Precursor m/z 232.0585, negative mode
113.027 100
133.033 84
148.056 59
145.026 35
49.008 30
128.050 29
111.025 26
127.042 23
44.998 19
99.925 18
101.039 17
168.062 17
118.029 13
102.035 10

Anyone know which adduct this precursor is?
[M-H]-
Neutral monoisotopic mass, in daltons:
233.0664
Possible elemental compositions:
C8H15N3OS2 (+0.5 ppm), C13H9F2NO (+2.4 ppm), C10H10F3NO2 (-2.5 ppm), C7H11N3O6 (+4.3 ppm); 6 CHNOPSFCl formulas within 5 ppm
Formula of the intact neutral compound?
C10H10F3NO2
Tentative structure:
c1cc(C(NC)C(=O)O)ccc1C(F)(F)F
Which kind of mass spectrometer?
Orbitrap ID-X
CE:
NCE 60%
